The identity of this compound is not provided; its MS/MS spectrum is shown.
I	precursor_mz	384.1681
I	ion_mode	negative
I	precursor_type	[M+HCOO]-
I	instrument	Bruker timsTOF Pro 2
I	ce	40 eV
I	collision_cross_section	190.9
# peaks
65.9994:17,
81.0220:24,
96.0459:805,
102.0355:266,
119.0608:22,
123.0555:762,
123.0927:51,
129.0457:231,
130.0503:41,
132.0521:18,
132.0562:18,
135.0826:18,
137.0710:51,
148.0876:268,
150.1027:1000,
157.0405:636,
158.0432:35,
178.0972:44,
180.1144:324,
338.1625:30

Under [M+HCOO]-, neutral M equals 384.1681 - 44.9982 = 339.1699 Da.
Candidates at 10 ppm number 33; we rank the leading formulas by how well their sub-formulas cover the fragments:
C18H21N5O2 +1.1 ppm, 100%
C15H22FN5O3 -2.3 ppm, 100%
C13H22ClN9 +3.6 ppm, 100%
C16H20F3N5 +8.3 ppm, 100%
C13H19F2N9 -9.6 ppm, 100%
Equally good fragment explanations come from C18H21N5O2 and C13H22ClN9. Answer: C18H21N5O2, with +1.1 ppm error and RDBE 11.
Annotated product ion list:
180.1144 C9H14N3O-, loss of C10H8N2O3
157.0405 C9H5N2O-, loss of C10H17N3O3
150.1027 C8H12N3-, loss of C11H10N2O4
123.0555 C6H7N2O-, loss of C13H15N3O3
96.0459 C5H6NO-, loss of C14H16N4O3
Matched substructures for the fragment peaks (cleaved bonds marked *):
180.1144 *N1CCOC(C)(c2cnn(C)c2)C1
157.0405 *C(=O)NCc1cccc(C#N)c1
123.0555 *OC(*)(C)c1cnn(C)c1
96.0459 *N1CCOC(*)(C)C1
ID: Cn1cc(C2(C)CN(C(=O)NCc3cccc(C#N)c3)CCO2)cn1  FORMULA: C18H21N5O2
